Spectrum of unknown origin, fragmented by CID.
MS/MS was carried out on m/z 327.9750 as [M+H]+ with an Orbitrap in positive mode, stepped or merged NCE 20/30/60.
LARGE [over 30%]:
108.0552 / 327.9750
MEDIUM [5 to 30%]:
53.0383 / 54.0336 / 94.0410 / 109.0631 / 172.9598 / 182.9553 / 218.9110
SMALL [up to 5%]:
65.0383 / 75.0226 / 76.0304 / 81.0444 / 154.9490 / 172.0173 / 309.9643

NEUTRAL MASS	326.9677
NEUTRAL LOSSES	H2O (water) to 309.9643
FORMULA	C11H10BrN3O2S
SMILES	O=S(=O)(NCc1cccnn1)c1ccccc1Br
